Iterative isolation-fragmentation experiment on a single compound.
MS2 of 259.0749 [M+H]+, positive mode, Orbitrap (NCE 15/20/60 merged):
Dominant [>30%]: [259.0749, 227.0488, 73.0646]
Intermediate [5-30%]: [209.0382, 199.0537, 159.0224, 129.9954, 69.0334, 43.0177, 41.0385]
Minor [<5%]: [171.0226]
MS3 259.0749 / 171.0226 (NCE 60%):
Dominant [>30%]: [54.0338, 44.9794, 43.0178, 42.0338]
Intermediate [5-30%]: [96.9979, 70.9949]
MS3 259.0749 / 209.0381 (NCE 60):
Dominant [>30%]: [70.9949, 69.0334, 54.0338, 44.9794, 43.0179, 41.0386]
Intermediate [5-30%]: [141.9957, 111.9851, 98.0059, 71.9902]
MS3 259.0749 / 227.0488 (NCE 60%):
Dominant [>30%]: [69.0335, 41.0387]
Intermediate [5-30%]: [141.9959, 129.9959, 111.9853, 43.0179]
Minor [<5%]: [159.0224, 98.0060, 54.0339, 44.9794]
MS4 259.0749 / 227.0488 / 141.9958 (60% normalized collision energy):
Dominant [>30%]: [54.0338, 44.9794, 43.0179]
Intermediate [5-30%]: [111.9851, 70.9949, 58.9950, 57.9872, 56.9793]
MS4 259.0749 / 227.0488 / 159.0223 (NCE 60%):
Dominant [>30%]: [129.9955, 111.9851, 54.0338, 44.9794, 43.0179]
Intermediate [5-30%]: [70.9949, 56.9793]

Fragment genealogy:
C10H15N2O4S+, minus C4H8O2 gives C6H7N2O2S+
C10H15N2O4S+, minus CH6O2 gives C9H9N2O2S+
C10H15N2O4S+, minus CH4O gives C9H11N2O3S+, minus C4H7NO gives C5H4NO2S+
C10H15N2O4S+, minus CH4O gives C9H11N2O3S+, minus C4H4O gives C5H7N2O2S+
FORMULA: C10H14N2O4S
SMILES: COC(C)(C)C(=O)NCc1nc(C(=O)O)cs1
